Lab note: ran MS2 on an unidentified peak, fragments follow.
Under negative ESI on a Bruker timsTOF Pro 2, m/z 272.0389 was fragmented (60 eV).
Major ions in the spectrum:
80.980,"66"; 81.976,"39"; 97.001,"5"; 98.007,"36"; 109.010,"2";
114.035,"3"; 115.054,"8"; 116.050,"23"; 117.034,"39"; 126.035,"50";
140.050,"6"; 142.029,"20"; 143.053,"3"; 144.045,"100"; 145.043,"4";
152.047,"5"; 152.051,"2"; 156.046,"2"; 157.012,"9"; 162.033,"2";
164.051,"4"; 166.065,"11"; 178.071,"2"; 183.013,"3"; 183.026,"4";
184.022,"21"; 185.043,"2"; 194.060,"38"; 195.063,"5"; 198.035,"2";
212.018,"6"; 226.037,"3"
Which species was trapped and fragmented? [M-H]-. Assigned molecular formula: C14H11NO3S. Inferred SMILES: c1ccc2c(c1)CC2C(=O)Nc1cc(C(=O)O)cs1.
